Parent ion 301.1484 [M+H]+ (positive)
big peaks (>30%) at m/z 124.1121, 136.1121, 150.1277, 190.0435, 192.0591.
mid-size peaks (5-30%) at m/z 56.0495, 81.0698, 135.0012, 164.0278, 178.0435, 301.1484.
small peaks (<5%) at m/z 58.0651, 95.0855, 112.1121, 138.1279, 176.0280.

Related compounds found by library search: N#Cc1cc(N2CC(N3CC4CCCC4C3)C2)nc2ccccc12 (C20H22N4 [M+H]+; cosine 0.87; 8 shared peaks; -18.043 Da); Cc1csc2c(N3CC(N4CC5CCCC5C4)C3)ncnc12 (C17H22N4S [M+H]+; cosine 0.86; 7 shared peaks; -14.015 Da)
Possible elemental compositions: C17H26Cl2 (-0.1 ppm), C16H20N4S (+0.9 ppm), C15H22ClFN2O (+2.2 ppm); 14 CHNOPSFCl formulas within 5 ppm
Determine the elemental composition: C16H20N4S
Write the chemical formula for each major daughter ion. 192.0591 C9H10N3S+, 190.0435 C9H8N3S+, 150.1277 C10H16N+
Write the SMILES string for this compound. N1(C2CN(c3ncnc4sccc34)C2)CC2CCCC2C1
Identity: 3-{octahydrocyclopenta[c]pyrrol-2-yl}-1-{thieno[2,3-d]pyrimidin-4-yl}azetidine
Which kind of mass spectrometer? Orbitrap ID-X
Energy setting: NCE 45%
